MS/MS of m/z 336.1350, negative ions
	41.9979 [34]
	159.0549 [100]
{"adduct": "[M-H]-", "formula": "C19H19N3O3", "rdbe": "12", "groups": "amide; alcohol; benzene ring", "smiles": "OCC(Cc1ccccc1)NC(=O)Cc1n[nH]c(=O)c2ccccc12", "instrument": "Orbitrap ID-X", "collision_energy": "NCE 20%"}
